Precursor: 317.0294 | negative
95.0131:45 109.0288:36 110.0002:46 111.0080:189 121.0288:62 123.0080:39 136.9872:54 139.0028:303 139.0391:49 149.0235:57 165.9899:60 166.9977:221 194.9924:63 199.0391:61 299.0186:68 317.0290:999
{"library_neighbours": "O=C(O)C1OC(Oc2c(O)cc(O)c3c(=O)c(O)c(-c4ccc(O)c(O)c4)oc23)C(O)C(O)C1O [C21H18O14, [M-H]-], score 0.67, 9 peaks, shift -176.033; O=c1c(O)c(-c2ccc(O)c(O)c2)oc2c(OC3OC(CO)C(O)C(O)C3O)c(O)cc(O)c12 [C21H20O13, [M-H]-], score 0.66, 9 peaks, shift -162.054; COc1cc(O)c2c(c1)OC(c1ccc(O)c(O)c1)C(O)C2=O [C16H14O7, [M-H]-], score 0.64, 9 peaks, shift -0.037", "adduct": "[M-H]-", "formula": "C15H10O8", "precursor_ion": "C15H9O8-", "class": "Flavonoids", "smiles": "O=c1c(O)c(-c2ccc(O)c(O)c2)oc2c(O)c(O)cc(O)c12", "name": "Gossypetin", "reported_from": "Haldina cordifolia, Rhodiola rosea, Millettia zechiana, Lotus corniculatus, among others", "instrument": "Orbitrap ID-X", "collision_energy": "NCE 20/45/60 merged"}
